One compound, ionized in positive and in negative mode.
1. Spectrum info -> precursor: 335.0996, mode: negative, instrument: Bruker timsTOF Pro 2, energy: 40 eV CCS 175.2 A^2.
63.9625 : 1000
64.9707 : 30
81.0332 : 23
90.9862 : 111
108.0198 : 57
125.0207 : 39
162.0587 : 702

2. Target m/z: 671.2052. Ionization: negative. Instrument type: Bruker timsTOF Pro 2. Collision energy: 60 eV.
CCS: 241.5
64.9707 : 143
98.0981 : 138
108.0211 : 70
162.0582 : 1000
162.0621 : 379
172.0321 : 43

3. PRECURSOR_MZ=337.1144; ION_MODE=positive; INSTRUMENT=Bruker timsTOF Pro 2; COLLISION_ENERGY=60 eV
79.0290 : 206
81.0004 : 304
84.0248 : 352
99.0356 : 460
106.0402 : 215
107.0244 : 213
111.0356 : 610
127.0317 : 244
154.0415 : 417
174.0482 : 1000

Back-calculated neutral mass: 336.1069 from 335.0996 as [M-H]-, 336.1062 from 671.2052 as [2M-H]-, 336.1071 from 337.1144 as [M+H]+.
Q: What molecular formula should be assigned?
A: C12H18F2N4O3S
Q: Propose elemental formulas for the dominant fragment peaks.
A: from the [2M-H]- precursor, 98.0981 C6H12N-, 64.9707 HO2S-
Q: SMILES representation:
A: CC1CN(C(=O)Nc2cnn(CC(F)F)c2)CCS(=O)(=O)C1
Q: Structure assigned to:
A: N-[1-(2,2-difluoroethyl)-1H-pyrazol-4-yl]-6-methyl-1,1-dioxo-1lambda6,4-thiazepane-4-carboxamide
